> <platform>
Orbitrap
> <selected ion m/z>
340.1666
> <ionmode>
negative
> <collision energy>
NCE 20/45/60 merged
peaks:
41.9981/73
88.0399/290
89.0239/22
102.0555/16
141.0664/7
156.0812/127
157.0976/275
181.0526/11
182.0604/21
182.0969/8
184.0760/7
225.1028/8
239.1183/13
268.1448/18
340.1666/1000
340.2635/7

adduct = [M-H]-
neutral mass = 341.1739
candidate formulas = C19H23N3O3 (-0.2 ppm), C17H25F2N3S (+0.4 ppm), C14H26F3N3OS (-2.9 ppm), C13H29Cl2N5O (-3.0 ppm), C14H23F4N3O2 (+3.6 ppm); 20 CHNOPSFCl formulas within 5 ppm
formula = C19H23N3O3
precursor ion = C19H22N3O3-
fragments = 157.0976 C7H13N2O2-; 156.0812 C11H10N-; 88.0399 C3H6NO2-; 41.9981 CNO-
smiles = COCC(=O)N1CCN(C(=O)c2c[nH]cc2Cc2ccccc2)CC1
